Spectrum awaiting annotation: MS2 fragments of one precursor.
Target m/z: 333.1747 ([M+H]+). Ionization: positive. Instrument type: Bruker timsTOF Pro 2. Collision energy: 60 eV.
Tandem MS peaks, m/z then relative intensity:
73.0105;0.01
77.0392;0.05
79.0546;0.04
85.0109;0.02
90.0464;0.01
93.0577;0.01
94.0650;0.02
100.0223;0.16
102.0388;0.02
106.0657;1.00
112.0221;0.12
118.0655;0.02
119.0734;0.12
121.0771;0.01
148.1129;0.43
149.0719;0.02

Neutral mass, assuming [M+H]+: 333.1747 - 1.0073 = 332.1674 Da.
Mass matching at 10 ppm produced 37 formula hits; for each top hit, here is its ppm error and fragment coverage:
C17H24N4OS +1.0 ppm, 100%
C14H25FN4O2S -2.4 ppm, 100%
C15H29N2O2PS -4.0 ppm, 100%
C10H21FN10S +5.7 ppm, 100%
Explained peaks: C17H24N4OS ties C10H21FN10S. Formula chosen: C17H24N4OS (+1.0 ppm, RDBE 8).
Fragment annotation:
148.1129 C10H14N+, loss of C7H11N3OS
119.0734 C8H9N+, loss of C9H16N3OS
112.0221 C5H6NS+, loss of C12H19N3O
106.0657 C7H8N+, loss of C10H17N3OS
100.0223 C4H6NS+, loss of C13H19N3O
79.0546 C6H7+, loss of C11H18N4OS
77.0392 C6H5+, loss of C11H20N4OS; phenyl
The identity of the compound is CCCNc1ccc(CNC(=O)N(C)Cc2scnc2C)cc1, formula C17H24N4OS.
